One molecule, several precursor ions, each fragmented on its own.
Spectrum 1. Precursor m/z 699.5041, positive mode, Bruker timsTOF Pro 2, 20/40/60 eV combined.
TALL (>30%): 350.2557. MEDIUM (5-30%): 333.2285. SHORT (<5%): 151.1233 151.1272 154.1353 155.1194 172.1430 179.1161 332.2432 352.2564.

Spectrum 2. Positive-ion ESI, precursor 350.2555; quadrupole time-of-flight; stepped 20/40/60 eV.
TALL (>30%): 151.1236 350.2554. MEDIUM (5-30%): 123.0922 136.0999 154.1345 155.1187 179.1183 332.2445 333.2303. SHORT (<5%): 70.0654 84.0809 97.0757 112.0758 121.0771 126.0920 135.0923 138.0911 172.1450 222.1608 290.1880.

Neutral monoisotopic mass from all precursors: 349.2484 from 699.5041 as [2M+H]+, 349.2482 from 350.2555 as [M+H]+.
Formula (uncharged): C18H31N5O2
Fragmentation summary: from the [2M+H]+ precursor, 350.2557 C18H32N5O2+; 333.2285 C18H29N4O2+; 332.2432 C18H30N5O+; 151.1233 C9H15N2+
Annotated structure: O=C(Cc1c(CC)nn(C)c1CC)N1CCCC(C(=O)NCCN)C1
